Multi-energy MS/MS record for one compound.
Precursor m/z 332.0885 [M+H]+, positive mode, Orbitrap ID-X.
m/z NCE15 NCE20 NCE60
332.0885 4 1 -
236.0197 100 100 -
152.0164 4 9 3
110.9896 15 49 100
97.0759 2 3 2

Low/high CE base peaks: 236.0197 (C11H10NOS2+) / 110.9896 (C5H3OS+).
1. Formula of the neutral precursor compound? C16H17N3OS2
2. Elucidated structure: Cc1cc(C)n(C(CNC(=O)c2cccs2)c2cccs2)n1
